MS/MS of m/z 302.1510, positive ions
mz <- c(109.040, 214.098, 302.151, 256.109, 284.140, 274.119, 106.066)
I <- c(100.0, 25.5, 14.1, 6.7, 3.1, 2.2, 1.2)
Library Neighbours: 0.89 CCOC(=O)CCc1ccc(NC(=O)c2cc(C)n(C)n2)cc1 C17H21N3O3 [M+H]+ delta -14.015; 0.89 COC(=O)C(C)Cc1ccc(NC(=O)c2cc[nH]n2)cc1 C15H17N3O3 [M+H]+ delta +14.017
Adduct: [M+H]+
Neutral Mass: 301.1426
Formula: C16H19N3O3
Fragments: 284.140 C16H18N3O2+; 256.109 C14H14N3O2+; 214.098 C12H12N3O+; 109.040 C5H5N2O+
Smiles: CCOC(=O)CCc1ccc(NC(=O)c2cc(C)n[nH]2)cc1
Instrument: Bruker timsTOF Pro 2
Collision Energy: 20 eV
